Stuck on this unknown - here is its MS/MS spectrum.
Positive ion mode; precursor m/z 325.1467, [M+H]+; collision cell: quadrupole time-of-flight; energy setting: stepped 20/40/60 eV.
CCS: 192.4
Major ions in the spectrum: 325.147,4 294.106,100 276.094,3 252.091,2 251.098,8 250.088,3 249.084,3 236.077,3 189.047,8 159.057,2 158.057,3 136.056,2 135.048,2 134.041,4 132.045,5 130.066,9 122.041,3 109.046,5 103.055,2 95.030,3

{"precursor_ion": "C18H18FN4O+", "formula": "C18H17FN4O", "smiles": "CNCc1cccc(NC(=O)c2ccn(-c3ccc(F)cc3)n2)c1"}
